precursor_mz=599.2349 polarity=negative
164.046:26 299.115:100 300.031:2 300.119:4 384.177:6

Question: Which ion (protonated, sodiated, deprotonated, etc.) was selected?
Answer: [2M-H]-
Question: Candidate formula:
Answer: C15H16N4O3
Question: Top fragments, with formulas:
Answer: 299.115 C15H15N4O3-, 164.046 C7H6N3O2-
Question: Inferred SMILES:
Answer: COc1ccc(N2CC(C(=O)Nc3cn[nH]c3)CC2=O)cc1
Question: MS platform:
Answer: Bruker timsTOF Pro 2
Question: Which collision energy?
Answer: 20 eV
Question: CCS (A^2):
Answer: 237.7
